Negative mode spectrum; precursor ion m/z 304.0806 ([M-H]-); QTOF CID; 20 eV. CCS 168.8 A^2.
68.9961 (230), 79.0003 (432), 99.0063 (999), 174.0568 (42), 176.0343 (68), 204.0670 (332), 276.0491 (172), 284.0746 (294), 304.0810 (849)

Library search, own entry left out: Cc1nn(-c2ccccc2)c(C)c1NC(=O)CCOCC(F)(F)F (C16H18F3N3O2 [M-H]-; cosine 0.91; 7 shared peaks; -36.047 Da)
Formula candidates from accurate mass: C13H14F3NO4 (+1.3 ppm), C16H16FNO2S (-2.3 ppm), C10H15F4NO5 (-2.5 ppm); 49 CHNOPSFCl formulas within 10 ppm
Give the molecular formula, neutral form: C13H14F3NO4
Main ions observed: 284.0746 C13H12F2NO4-, 276.0491 C11H9F3NO4-, 204.0670 C11H10NO3-, 176.0343 C9H6NO3-, 99.0063 C2H2F3O-, 79.0003 C2HF2O-, 68.9961 CF3-
Give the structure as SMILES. c1cc(NC(=O)CCOCC(F)(F)F)cc2c1OCCO2
Which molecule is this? N-(2,3-dihydro-1,4-benzodioxin-6-yl)-3-(2,2,2-trifluoroethoxy)propanamide
